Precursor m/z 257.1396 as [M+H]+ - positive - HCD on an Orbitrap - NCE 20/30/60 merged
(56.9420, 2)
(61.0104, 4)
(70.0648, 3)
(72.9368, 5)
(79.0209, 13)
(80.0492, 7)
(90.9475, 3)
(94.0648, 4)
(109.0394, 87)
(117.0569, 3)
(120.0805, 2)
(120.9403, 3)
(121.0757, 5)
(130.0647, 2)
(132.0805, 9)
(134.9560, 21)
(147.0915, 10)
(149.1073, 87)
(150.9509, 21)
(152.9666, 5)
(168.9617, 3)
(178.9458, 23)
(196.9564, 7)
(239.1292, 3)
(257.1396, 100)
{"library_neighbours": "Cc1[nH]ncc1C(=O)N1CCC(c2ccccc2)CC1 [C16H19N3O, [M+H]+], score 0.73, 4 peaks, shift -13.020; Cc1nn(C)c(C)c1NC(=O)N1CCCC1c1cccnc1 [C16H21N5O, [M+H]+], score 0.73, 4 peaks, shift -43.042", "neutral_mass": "256.1324", "formula": "C14H16N4O", "smiles": "Cc1[nH]ncc1C(=O)N1CCCC1c1cccnc1"}
